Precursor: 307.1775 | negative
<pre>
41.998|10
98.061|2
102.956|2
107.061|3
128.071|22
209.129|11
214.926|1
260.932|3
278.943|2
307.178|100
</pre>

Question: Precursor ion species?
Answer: [M-H]-
Question: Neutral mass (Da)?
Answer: 308.1848
Question: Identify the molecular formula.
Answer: C15H24N4O3
Question: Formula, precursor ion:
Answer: C15H23N4O3-
Question: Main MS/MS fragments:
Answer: 209.129 C11H17N2O2-, 41.998 CNO-
Question: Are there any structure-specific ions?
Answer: 41.998 = cyanate
Question: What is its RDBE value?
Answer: 6
Question: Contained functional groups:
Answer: urea; piperidine
Question: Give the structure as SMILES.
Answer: O1CCC(c2nnc(C3CCCCN3C(=O)NCC)o2)CC1
Question: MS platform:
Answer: Orbitrap ID-X
Question: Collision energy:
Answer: NCE 20
